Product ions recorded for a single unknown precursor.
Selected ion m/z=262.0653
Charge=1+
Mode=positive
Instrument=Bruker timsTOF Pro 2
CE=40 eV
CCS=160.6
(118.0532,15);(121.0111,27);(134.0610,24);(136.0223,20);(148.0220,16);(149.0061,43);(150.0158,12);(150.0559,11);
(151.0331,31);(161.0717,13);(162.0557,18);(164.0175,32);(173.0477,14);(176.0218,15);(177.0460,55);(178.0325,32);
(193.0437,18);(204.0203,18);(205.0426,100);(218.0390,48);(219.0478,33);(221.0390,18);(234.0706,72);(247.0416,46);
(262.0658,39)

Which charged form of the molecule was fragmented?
[M+H]+
Empirical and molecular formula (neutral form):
C12H11N3O2S
Known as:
6-[2-(methylamino)-1,3-thiazol-4-yl]-3,4-dihydro-2H-1,4-benzoxazin-3-one
Which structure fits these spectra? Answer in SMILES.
CNc1nc(-c2ccc3c(c2)NC(=O)CO3)cs1
